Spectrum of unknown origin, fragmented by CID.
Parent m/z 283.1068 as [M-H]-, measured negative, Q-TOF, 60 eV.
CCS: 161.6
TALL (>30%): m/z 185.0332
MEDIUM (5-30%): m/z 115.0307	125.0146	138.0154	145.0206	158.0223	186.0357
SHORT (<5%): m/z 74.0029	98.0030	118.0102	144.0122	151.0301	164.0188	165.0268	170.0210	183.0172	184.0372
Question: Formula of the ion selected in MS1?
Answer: C14H14F3N2O-
Question: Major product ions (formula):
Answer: 185.0332 C8H4F3N2-; 158.0223 C7H3F3N-; 145.0206 C8H2FN2-
Question: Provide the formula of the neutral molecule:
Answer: C14H15F3N2O
Question: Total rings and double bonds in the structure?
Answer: 7
Question: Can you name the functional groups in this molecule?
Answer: alcohol; aniline nitrogen; nitrile; benzene ring; trifluoromethyl
Question: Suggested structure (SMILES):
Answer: N#Cc1ccc(NC2CCCC(O)C2)cc1C(F)(F)F
